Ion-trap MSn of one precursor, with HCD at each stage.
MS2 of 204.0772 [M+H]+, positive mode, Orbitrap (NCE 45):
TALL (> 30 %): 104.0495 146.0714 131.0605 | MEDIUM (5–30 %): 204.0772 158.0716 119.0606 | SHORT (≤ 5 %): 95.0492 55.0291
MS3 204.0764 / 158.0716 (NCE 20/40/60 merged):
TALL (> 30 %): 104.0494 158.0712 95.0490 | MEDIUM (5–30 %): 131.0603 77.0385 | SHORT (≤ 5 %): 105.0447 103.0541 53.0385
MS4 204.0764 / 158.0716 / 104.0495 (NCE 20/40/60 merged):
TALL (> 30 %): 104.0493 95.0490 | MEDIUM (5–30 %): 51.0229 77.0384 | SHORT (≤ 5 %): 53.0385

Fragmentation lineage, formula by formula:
C10H10N3O2+, minus CH2O2 gives C9H8N3+, minus C2H2N2 gives C7H6N+
Neutral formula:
C10H9N3O2
Molecular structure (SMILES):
O=C(O)Cn1cnc(-c2ccccc2)n1
